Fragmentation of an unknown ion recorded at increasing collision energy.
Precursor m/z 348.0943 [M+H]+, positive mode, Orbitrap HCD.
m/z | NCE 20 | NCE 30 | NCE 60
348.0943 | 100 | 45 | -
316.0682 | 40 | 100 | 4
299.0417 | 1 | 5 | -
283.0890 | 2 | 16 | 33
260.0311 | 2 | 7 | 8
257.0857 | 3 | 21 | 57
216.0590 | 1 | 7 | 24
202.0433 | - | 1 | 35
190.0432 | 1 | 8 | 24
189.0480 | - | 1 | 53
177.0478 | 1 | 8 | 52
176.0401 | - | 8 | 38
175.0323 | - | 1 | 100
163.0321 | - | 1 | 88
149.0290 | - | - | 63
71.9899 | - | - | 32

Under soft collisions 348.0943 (C15H18N5OS2+) leads; under hard collisions 175.0323 (C9H7N2S+) leads.
Q: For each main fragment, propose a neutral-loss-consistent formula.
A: 316.0682 C14H14N5S2+, 216.0590 C11H10N3S+, 202.0433 C10H8N3S+, 190.0432 C9H8N3S+, 189.0480 C10H9N2S+, 177.0478 C9H9N2S+, 176.0401 C9H8N2S+, 175.0323 C9H7N2S+
Q: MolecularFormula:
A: C15H17N5OS2
Q: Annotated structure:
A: COCc1nsc(N2CCN(c3nc4ccccc4s3)CC2)n1
Q: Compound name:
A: 2-{4-[3-(methoxymethyl)-1,2,4-thiadiazol-5-yl]piperazin-1-yl}-1,3-benzothiazole
